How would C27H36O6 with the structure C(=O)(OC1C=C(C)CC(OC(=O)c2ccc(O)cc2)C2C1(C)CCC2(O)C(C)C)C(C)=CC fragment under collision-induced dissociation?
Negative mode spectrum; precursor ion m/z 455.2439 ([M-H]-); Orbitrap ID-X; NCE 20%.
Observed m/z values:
#m/z (Th)|relative abundance [%]|ion
99.0448|5|C5H7O2-
137.0240|20|C7H5O3-
355.1888|16|C22H27O4-
455.2419|100|C27H35O6-
